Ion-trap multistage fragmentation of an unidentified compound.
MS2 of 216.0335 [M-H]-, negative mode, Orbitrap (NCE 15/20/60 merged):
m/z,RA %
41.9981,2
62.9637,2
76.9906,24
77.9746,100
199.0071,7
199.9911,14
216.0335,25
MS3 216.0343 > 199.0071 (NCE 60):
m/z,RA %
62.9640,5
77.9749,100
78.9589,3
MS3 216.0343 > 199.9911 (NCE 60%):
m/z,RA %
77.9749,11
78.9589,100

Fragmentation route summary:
C7H8FN3O2P- -(H3N)-> C7H5FN2O2P-
1. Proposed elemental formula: C7H9FN3O2P
2. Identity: Flurofamide
3. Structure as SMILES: NP(N)(=O)NC(=O)c1ccc(F)cc1
